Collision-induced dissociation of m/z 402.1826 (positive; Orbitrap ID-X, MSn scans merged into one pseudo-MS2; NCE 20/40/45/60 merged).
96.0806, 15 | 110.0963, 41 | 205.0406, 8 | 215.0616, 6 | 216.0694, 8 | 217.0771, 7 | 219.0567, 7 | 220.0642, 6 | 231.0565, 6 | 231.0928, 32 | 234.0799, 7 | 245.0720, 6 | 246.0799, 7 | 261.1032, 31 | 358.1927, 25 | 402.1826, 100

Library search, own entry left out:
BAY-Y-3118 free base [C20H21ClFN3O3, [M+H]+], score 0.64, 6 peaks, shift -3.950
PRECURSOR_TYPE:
[M+H]+
What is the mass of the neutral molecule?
401.1751
Determine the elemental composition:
C21H24FN3O4
Exercise: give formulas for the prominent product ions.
358.1927 C20H25FN3O2+; 261.1032 C14H14FN2O2+; 231.0928 C13H12FN2O+; 219.0567 C11H8FN2O2+; 216.0694 C12H9FN2O+; 205.0406 C10H6FN2O2+; 110.0963 C7H12N+; 96.0806 C6H10N+
Identity:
Moxifloxacin
Structure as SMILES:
O=c1c(C(=O)O)cn(C2CC2)c2c(OC)c(N3CC4CCCNC4C3)c(F)cc12
